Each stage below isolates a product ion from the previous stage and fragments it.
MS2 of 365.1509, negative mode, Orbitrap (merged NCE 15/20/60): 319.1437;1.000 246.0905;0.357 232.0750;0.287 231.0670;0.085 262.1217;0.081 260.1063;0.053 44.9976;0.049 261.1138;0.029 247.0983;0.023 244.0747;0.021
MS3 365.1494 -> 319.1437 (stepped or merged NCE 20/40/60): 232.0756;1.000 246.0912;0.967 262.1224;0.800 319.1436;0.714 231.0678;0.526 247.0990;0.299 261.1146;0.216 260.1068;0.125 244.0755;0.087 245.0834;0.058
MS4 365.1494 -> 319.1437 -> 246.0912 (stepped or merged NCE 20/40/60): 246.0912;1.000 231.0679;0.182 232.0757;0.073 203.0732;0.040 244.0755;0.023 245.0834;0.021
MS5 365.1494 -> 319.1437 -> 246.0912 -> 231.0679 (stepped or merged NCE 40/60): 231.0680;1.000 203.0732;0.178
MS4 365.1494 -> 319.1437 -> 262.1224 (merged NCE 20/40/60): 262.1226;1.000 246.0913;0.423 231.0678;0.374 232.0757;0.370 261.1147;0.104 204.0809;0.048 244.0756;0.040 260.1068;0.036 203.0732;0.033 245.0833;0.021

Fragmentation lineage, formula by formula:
C21H21N2O4- -(CH2O2)-> C20H19N2O2- -(C3H7NO)-> C17H12NO- -(CH3)-> C16H9NO-
C21H21N2O4- -(CH2O2)-> C20H19N2O2- -(C2H3NO)-> C18H16NO-
- Adduct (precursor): [M+HCOO]-
- Which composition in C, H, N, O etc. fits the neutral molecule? C20H20N2O2
- Annotated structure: COc1cccc(-c2[nH]c3ccccc3c2C2CCC(=O)N2C)c1
